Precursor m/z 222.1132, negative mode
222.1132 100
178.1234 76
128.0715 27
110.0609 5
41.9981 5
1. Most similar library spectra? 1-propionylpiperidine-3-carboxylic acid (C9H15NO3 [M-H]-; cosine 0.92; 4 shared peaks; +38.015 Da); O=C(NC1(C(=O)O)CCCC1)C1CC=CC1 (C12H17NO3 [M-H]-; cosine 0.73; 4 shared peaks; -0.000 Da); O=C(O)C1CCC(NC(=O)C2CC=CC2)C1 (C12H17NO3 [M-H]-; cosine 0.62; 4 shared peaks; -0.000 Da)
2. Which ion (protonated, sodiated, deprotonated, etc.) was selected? [M-H]-
3. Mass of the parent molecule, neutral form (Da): 223.1208
4. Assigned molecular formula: C12H17NO3
5. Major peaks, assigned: 178.1234 C11H16NO-, 128.0715 C6H10NO2-, 110.0609 C6H8NO-, 41.9981 CNO-
6. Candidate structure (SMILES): O=C(O)C1CCCN(C(=O)C2CC=CC2)C1
7. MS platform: Orbitrap ID-X
8. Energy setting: NCE 20/30/60 merged
